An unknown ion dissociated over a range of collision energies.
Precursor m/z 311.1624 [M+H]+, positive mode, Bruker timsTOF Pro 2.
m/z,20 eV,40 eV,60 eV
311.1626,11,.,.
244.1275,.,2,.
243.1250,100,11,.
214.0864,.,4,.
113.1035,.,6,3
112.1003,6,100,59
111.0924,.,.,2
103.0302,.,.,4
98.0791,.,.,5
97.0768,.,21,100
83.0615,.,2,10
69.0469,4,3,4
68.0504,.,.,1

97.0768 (C5H9N2+) becomes the base peak at high energy, while 243.1250 (C13H15N4O+) holds that role at low energy.
FORMULA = C16H18N6O
SMILES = CCN1CCN(C(=O)c2ccc(C#N)cn2)CC1c1ncc[nH]1
NAME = 6-[4-ethyl-3-(1H-imidazol-2-yl)piperazine-1-carbonyl]pyridine-3-carbonitrile
